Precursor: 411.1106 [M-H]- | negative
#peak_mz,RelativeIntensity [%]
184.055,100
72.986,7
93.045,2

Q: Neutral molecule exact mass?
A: 412.1181
Q: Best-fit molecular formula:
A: C18H19F3N4O2S
Q: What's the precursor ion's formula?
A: C18H18F3N4O2S-
Q: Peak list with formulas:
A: 184.055 C7H10N3OS-
Q: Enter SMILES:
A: O=C(Nc1nnc(C2CCOCC2)s1)NC1(c2ccc(C(F)(F)F)cc2)CC1
Q: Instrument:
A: Bruker timsTOF Pro 2
Q: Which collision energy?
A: 40 eV
Q: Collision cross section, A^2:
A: 213.9
